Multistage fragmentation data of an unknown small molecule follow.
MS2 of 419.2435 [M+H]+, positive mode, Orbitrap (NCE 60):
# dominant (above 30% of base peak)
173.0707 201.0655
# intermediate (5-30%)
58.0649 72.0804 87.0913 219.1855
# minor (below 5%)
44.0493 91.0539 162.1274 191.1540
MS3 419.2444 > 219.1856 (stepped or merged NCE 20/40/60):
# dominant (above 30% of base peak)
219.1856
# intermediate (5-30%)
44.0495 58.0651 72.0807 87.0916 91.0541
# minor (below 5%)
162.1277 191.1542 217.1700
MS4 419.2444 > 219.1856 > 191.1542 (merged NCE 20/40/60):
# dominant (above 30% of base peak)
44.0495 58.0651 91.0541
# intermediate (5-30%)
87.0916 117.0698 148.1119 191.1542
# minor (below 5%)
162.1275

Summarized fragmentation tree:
C25H31N4O2+ -(C11H8N2O2)-> C14H23N2+ -(C2H4)-> C12H19N2+
Proposed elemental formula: C25H30N4O2. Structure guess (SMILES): O=C(CCc1nc2ccccc2c(=O)[nH]1)N1CCCN(CCCc2ccccc2)CC1.
